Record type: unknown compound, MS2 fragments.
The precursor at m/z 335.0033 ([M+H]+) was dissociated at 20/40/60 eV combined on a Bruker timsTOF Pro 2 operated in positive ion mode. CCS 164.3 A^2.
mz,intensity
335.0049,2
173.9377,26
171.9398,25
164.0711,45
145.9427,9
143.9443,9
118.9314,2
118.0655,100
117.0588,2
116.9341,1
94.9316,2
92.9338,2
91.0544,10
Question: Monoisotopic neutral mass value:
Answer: 333.9953
Question: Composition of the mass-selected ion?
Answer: C14H12BrN2O3+
Question: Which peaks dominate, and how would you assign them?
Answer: 171.9398 C5H3BrNO+, 164.0711 C9H10NO2+, 118.0655 C8H8N+
Question: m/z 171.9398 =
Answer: C5H3BrNO+
Question: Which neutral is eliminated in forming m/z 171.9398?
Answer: C9H9NO2
Question: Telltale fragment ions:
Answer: 91.0544 = benzyl/tropylium
Question: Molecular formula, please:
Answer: C14H11BrN2O3
Question: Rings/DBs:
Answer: 10
Question: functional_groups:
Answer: carboxylic acid, amide, benzene ring, aryl bromide
Question: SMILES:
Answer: O=C(O)C1CN(C(=O)c2cc(Br)c[nH]2)c2ccccc21
Question: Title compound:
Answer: 1-(4-bromo-1H-pyrrole-2-carbonyl)-2,3-dihydro-1H-indole-3-carboxylic acid
